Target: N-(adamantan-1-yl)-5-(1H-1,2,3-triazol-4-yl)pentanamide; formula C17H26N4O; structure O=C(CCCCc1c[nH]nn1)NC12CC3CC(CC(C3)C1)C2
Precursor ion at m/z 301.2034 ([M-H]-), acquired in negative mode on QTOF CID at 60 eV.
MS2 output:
HIGH (30-100%)	108.0445; 150.0681 [C7H8N3O-]
MID (5-30%)	66.0336 [C4H4N-]; 80.0502 [C5H6N-]; 81.0352 [C5H5O-]; 83.0501 [C5H7O-]; 92.0493; 94.0423 [C4H4N3-]; 108.0211; 108.0540; 110.0356; 122.0581; 174.1291 [C12H16N-]; 192.1402 [C12H18NO-]; 259.1822; 301.2026 [C17H25N4O-]
LOW (0-5%)	93.0360; 107.0608 [C6H7N2-]; 283.1910 [C17H23N4-]
Collision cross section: 176.7
